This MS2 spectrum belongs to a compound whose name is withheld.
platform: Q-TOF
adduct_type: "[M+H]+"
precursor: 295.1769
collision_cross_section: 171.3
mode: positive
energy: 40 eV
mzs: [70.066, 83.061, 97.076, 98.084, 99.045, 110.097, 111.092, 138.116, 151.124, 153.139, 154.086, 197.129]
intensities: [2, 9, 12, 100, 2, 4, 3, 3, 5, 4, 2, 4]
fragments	197.129 C10H17N2O2+, 153.139 C9H17N2+, 151.124 C9H15N2+, 110.097 C7H12N+, 98.084 C5H10N2+, 97.076 C5H9N2+, 83.061 C4H7N2+
formula	C14H22N4O3
groups	carboxylic acid, tertiary amine, piperazine
smiles	CCc1nc(CN2CCN(C(C(=O)O)C3CC3)CC2)no1
